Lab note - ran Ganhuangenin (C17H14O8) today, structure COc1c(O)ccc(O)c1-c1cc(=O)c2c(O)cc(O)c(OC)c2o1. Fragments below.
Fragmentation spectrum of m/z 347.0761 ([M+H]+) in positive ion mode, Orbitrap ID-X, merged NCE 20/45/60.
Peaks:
strong (>30%): 314.042 347.076
medium (5-30%): 150.031 169.013 286.047 289.034 317.029 332.053
weak (<5%): 181.013 183.029 194.021 261.039
